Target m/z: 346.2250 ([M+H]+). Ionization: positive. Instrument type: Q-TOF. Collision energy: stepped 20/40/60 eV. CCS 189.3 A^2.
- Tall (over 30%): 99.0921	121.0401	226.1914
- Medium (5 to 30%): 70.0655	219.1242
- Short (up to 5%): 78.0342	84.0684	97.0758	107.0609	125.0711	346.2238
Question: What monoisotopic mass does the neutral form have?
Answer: 345.2165
Question: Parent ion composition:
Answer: C18H28N5O2+
Question: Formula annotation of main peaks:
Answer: 226.1914 C12H24N3O+; 121.0401 C6H5N2O+; 99.0921 C5H11N2+
Question: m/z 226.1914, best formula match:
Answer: C12H24N3O+
Question: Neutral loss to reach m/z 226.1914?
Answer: C6H4N2O
Question: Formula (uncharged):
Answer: C18H27N5O2
Question: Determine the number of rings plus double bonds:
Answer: 8
Question: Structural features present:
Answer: amide, tertiary amine, urea, pyridine, piperidine, piperazine
Question: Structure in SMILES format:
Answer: CC1CCCCN1C(=O)CN1CCN(C(=O)Nc2cccnc2)CC1
